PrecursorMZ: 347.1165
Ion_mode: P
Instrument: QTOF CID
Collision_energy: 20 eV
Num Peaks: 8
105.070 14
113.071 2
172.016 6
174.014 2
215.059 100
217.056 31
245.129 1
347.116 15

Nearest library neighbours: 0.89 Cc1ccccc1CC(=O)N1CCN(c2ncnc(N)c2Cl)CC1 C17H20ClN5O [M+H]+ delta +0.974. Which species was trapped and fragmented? [M+H]+. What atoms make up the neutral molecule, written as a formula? C18H19ClN2O3. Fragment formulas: 215.059 C9H12ClN2O2+; 172.016 C7H7ClNO2+; 105.070 C8H9+. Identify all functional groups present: amide, benzene ring, piperazine, furan, aryl chloride. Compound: 1-[4-(5-chlorofuran-2-carbonyl)piperazin-1-yl]-2-(4-methylphenyl)ethan-1-one. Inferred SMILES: Cc1ccc(CC(=O)N2CCN(C(=O)c3ccc(Cl)o3)CC2)cc1.
